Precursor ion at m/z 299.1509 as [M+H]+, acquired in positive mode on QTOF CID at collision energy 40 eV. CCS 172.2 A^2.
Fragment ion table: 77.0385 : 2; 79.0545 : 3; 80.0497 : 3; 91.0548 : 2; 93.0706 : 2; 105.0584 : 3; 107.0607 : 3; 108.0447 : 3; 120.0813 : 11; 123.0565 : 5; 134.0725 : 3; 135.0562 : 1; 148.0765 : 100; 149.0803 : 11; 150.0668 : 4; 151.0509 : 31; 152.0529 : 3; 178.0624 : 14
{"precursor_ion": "C16H19N4O2+", "diagnostic_ions": "77.0385 = phenyl", "formula": "C16H18N4O2", "rdbe": "10", "smiles": "C1CN(C(=O)c2ccc(N(C)C)cc2)Cc2c1nc[nH]c2=O"}
